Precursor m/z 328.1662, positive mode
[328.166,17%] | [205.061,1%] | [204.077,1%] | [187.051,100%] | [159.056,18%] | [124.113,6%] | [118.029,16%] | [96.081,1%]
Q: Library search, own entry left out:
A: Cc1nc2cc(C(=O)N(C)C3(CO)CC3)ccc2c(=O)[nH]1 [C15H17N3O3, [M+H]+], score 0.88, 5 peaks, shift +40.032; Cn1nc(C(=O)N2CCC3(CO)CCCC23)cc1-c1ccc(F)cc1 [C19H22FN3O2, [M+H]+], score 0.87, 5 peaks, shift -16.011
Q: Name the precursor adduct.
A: [M+H]+
Q: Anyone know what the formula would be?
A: C18H21N3O3
Q: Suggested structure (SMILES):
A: Cc1nc2cc(C(=O)N3CCCCC34CCOC4)ccc2c(=O)[nH]1
Q: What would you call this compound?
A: 2-methyl-7-{2-oxa-6-azaspiro[4.5]decane-6-carbonyl}-3,4-dihydroquinazolin-4-one
Q: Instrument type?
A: Bruker timsTOF Pro 2
Q: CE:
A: 40 eV
Q: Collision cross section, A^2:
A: 179.6
